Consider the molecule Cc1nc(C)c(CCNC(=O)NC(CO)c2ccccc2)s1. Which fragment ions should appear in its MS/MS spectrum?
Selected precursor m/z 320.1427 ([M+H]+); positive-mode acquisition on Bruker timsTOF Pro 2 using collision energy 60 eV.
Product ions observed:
dominant (over 30%): m/z 77.039 [C6H5+]; 103.054 [C8H7+]; 127.045 [C6H9NS+]; 140.053 [C7H10NS+]
intermediate (5 to 30%): m/z 65.039; 79.054 [C6H7+]; 82.065; 91.054 [C7H7+]; 99.026; 126.038 [C6H8NS+]; 183.059 [C8H11N2OS+]
minor (up to 5%): m/z 70.995; 83.073; 86.019; 97.011 [C5H5S+]
Collision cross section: 166.0
